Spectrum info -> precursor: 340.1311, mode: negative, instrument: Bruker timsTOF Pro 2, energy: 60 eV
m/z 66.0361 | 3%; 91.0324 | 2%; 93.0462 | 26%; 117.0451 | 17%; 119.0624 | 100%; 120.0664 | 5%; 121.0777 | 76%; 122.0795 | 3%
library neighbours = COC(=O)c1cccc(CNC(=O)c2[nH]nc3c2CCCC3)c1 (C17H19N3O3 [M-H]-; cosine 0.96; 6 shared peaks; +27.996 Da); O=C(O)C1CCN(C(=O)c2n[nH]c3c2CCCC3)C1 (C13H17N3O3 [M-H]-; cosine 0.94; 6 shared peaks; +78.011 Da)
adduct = [M-H]-
candidate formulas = C11H16F5N7 (-1.0 ppm), C21H18F3N (-2.2 ppm), C18H19N3O4 (+2.4 ppm), C16H24FN3S2 (-3.5 ppm), C14H21FN5O2P (-9.7 ppm); 55 CHNOPSFCl formulas within 10 ppm
formula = C18H19N3O4
smiles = O=C(NC(C(=O)O)c1ccc2c(c1)CCO2)c1n[nH]c2c1CCCC2
